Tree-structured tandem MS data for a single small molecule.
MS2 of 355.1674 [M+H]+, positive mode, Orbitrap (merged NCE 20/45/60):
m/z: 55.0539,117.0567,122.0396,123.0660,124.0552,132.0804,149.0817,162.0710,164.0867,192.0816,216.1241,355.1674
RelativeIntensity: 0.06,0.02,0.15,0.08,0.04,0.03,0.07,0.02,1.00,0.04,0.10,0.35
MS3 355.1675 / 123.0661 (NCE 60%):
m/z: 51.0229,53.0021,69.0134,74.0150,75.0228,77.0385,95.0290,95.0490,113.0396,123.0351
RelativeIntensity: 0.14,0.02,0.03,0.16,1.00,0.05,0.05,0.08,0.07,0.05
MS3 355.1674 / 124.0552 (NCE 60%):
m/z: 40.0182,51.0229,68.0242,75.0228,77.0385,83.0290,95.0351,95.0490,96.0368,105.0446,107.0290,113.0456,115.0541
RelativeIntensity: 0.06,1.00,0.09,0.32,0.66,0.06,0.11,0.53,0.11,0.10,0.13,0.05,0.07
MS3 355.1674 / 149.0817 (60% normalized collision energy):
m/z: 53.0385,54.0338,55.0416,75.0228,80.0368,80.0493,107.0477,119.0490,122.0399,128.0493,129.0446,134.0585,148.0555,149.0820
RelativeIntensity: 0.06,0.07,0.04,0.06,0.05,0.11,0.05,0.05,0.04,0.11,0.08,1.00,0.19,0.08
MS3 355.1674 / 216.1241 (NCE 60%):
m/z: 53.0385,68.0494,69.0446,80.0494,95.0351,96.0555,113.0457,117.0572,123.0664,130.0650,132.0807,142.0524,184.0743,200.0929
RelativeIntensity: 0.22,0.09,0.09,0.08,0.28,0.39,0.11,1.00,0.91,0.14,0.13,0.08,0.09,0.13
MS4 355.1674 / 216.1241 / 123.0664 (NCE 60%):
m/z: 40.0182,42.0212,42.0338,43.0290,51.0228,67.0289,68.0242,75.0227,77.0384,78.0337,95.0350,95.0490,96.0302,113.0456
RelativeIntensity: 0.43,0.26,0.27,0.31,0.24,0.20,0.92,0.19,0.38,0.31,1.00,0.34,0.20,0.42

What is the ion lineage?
C18H20FN6O+, minus C11H13N5O gives C7H7FN+
C18H20FN6O+, minus C11H11FN2O gives C7H9N4+
C18H20FN6O+, minus C7H6FNO gives C11H14N5+
What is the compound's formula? C18H19FN6O
Molecular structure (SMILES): CCc1cc(NC2CCCN(c3ccccc3F)C2=O)n2ncnc2n1
Assigned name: 3-({5-ethyl-[1,2,4]triazolo[1,5-a]pyrimidin-7-yl}amino)-1-(2-fluorophenyl)piperidin-2-one
